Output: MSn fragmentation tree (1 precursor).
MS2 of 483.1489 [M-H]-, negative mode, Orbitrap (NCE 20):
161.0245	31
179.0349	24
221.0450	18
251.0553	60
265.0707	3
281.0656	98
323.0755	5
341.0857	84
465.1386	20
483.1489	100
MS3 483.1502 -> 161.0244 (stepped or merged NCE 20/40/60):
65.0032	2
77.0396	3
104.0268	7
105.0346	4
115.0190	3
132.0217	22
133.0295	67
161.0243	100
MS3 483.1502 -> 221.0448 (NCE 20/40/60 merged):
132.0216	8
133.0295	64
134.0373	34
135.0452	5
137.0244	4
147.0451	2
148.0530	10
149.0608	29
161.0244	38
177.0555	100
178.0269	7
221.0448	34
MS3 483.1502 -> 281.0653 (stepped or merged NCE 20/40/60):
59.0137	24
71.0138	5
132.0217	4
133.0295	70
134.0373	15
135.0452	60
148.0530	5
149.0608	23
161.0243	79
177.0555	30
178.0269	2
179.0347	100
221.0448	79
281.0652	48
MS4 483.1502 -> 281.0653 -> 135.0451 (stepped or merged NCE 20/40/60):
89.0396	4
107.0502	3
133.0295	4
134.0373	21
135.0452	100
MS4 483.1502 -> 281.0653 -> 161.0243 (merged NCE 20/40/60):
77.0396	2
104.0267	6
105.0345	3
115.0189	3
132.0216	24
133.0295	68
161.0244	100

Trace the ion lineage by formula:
C22H27O12- -(C13H22O9)-> C9H5O3-
C22H27O12- -(C11H18O7)-> C11H9O5-
C22H27O12- -(C9H14O5)-> C13H13O7- -(C5H6O5)-> C8H7O2-
C22H27O12- -(C9H14O5)-> C13H13O7- -(C4H8O4)-> C9H5O3-
{"formula": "C22H28O12", "smiles": "CC(COC1OC(COC(=O)C=Cc2ccc(O)c(O)c2)C(O)C(O)C1O)C1(O)COC(=O)C1"}
